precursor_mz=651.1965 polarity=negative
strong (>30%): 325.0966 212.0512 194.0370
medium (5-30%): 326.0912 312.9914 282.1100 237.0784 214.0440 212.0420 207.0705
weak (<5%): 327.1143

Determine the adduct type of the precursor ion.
[2M-H]-
Write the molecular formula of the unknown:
C15H19ClN2O4
Functional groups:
carboxylic acid; amide; aniline nitrogen; benzene ring; morpholine; aryl chloride
Enter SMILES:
CC(C(=O)O)C(=O)NCc1cc(Cl)ccc1N1CCOCC1
Name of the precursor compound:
2-({[5-chloro-2-(morpholin-4-yl)phenyl]methyl}carbamoyl)-2-methylacetic acid
Instrument:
Bruker timsTOF Pro 2
CE:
20/40/60 eV combined
CCS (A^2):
245.6
